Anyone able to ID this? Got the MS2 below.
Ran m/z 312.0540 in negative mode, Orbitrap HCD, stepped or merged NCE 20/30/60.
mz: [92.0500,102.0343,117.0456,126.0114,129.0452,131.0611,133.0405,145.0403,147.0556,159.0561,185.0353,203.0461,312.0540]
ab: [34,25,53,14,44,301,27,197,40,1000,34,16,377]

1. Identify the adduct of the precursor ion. [M-H]-
2. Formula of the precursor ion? C16H11ClN3O2-
3. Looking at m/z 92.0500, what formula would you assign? C6H6N-
4. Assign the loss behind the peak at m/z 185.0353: C6H6ClN
5. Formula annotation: C16H12ClN3O2
6. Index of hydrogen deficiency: 12
7. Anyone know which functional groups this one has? amide, benzene ring, aryl chloride
8. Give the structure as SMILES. O=C(Cn1c(=O)cnc2ccccc21)Nc1ccc(Cl)cc1
